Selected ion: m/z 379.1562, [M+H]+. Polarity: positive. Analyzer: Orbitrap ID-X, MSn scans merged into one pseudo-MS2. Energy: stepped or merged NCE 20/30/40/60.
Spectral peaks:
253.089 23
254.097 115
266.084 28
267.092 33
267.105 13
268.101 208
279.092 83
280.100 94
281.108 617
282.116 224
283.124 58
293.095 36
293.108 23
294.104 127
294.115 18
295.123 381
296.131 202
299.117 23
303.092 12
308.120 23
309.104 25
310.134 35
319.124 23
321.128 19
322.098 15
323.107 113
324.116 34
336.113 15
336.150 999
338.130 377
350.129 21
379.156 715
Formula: C24H18N4O
Smiles: Cn1c2ccccc2c2c3c(c4c5ccccc5n(CCC#N)c4c21)CNC3=O
